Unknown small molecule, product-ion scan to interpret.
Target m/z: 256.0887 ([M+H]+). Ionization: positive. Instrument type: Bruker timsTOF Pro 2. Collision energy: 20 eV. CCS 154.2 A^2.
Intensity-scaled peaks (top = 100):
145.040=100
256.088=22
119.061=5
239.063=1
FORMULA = C14H10FN3O
SMILES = O=C(Nc1ccccc1F)c1cnn2ccccc12
